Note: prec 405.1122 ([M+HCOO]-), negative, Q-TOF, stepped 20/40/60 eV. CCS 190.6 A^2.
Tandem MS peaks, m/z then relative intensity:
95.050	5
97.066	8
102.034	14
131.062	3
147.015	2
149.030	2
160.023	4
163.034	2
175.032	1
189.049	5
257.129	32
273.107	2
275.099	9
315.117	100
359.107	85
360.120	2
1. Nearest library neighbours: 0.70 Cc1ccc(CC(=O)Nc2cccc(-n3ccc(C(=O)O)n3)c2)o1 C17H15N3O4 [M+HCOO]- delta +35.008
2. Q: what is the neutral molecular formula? C18H20N2O4S
3. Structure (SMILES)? O=C(O)c1csc(-c2cccc(CNC(=O)C3(O)CCCCC3)c2)n1
